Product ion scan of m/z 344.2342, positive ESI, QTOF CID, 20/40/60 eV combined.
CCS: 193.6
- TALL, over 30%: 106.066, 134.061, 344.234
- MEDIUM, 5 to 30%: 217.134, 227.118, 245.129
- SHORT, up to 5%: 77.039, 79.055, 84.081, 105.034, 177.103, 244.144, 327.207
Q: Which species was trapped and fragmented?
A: [M+H]+
Q: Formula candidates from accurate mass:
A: C20H29N3O2 (+2.8 ppm), C10H27F2N9O2 (+3.9 ppm), C17H30F5N (-8.5 ppm); 20 CHNOPSFCl formulas within 10 ppm
Q: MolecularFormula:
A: C20H29N3O2
Q: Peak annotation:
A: 217.134 C13H17N2O+, 134.061 C8H8NO+, 106.066 C7H8N+
Q: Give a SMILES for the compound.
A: NC(=O)c1ccc(CN2CCCC(C(=O)NC3CCCCC3)C2)cc1
